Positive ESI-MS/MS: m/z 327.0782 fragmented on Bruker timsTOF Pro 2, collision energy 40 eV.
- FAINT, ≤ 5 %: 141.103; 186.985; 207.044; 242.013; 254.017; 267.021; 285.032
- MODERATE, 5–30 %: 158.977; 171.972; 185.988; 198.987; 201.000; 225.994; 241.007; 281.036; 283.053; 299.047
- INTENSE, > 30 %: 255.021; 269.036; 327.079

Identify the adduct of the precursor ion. [M+H]+
Uncharged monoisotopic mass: 326.0701
Which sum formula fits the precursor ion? C14H17Cl2N4O+
Note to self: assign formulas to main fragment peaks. 299.047 C12H13Cl2N4O+, 285.032 C11H11Cl2N4O+, 283.053 C12H13Cl2N4+, 281.036 C12H11Cl2N4+, 269.036 C11H11Cl2N4+, 255.021 C10H9Cl2N4+, 241.007 C9H7Cl2N4+, 225.994 C9H6Cl2N3+
Which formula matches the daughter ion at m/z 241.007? C9H7Cl2N4+
Give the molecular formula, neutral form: C14H16Cl2N4O
Note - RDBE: 8
Which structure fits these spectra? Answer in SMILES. Cn1c(-c2ccc(Cl)cc2Cl)nnc1N1CCCOCC1
